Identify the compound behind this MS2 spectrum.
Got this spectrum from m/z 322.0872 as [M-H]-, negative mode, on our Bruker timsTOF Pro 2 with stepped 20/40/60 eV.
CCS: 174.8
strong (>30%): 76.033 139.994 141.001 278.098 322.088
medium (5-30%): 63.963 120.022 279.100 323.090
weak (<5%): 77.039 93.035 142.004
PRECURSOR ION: C14H16N3O4S-
FORMULA: C14H17N3O4S
RDBE: 8
SMILES: CCn1nc(C)c(NS(=O)(=O)c2ccc(C(=O)O)cc2)c1C
NAME: 4-[(1-ethyl-3,5-dimethyl-1H-pyrazol-4-yl)sulfamoyl]benzoic acid
